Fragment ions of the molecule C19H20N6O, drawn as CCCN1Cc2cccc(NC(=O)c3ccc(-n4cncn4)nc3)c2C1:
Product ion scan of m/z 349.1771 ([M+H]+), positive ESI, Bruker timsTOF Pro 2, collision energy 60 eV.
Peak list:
STRONG (over 30%):
146.0360, 173.0473 [C8H5N4O+]
MEDIUM (5 to 30%):
91.0304 [C5H3N2+], 91.0553 [C7H7+], 118.0410, 119.0250 [C6H3N2O+], 132.0454 [C8H6NO+], 145.0523 [C7H5N4+]
Ion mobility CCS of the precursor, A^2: 194.3
